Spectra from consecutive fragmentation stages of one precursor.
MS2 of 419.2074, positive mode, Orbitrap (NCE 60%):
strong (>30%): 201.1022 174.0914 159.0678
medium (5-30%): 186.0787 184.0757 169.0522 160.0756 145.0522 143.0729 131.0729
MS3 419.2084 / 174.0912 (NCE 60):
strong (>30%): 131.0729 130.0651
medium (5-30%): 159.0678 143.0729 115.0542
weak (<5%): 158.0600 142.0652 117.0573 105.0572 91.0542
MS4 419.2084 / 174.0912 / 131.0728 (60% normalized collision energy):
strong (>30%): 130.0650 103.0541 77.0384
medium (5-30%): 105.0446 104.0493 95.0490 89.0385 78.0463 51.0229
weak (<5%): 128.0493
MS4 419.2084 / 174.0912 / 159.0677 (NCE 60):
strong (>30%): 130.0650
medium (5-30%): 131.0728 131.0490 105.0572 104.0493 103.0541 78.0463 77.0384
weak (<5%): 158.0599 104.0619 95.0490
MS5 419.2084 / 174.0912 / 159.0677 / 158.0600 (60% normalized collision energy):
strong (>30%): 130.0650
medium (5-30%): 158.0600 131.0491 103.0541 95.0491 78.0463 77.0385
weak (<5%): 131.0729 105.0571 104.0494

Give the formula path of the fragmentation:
C24H27N4O3+, minus C13H15N3O2 gives C11H12NO+, minus C2H3O gives C9H9N+
C24H27N4O3+, minus C13H15N3O2 gives C11H12NO+, minus CH3 gives C10H9NO+, minus H gives C10H8NO+
ADDUCT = [M+H]+
FORMULA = C24H26N4O3
SMILES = COc1ccc(-c2n[nH]c(C)c2CC(=O)NCCc2c[nH]c3ccc(OC)cc23)cc1
